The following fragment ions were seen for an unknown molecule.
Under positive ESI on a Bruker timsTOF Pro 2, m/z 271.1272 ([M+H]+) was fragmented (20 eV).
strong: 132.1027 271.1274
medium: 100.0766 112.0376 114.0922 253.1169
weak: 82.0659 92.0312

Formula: C10H17F3N2O3
Smiles: COC1CC(CO)N(C(=O)CNCC(F)(F)F)C1
